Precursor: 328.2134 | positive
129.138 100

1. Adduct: [M+H]+
2. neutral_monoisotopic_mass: 327.2059
3. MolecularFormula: C18H25N5O
4. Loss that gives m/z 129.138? C11H9N3O
5. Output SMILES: CCN1CCCN(C(=O)Nc2cnn(Cc3ccccc3)c2)CC1
6. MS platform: Orbitrap ID-X
7. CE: NCE 20
